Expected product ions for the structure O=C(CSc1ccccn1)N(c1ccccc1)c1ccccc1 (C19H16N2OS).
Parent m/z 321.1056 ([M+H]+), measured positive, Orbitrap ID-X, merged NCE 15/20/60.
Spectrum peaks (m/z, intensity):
30-100%: 152.016, 124.021 | 5-30%: 96.044 | 0-5%: 321.105
